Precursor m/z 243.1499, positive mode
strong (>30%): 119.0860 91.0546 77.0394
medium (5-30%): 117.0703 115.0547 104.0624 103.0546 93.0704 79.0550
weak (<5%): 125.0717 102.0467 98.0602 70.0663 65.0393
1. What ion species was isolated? [M+H]+
2. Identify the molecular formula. C15H18N2O
3. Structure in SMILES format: Cc1ccc(Cn2cnc(C)c(C)c2=O)cc1C
4. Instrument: Bruker timsTOF Pro 2
5. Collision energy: 60 eV
6. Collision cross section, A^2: 161.7
